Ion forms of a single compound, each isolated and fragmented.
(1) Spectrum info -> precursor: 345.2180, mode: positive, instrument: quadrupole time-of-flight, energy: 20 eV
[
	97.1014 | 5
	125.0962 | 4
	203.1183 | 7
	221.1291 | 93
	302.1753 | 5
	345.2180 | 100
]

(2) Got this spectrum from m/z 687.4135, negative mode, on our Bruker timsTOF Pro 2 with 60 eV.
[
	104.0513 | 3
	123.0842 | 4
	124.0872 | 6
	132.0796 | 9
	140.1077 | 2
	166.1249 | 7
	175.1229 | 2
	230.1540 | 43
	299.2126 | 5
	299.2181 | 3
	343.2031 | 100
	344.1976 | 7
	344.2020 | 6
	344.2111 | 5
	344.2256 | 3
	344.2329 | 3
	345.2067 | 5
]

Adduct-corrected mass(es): 344.2107 from 345.2180 as [M+H]+; 344.2104 from 687.4135 as [2M-H]-.
Q: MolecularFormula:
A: C20H28N2O3
Q: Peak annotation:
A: from the [2M-H]- precursor, 343.2031 C20H27N2O3-; 299.2126 C19H27N2O-; 166.1249 C10H16NO-
Q: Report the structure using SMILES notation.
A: O=C(O)c1ccc(CN2CCN(C(=O)CC3CCCCC3)CC2)cc1
